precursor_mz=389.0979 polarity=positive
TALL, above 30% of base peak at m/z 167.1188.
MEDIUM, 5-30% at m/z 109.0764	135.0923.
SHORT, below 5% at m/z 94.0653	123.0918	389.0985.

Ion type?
[M+H]+
Based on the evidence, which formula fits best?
C18H21BrN4O
Major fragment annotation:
167.1188 C9H15N2O+, 135.0923 C8H11N2+, 109.0764 C6H9N2+
Identify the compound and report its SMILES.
COCCn1nc(C)c(CNc2ccnc3cc(Br)ccc23)c1C
Instrument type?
Bruker timsTOF Pro 2
Which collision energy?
20/40/60 eV combined
CCS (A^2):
191.2
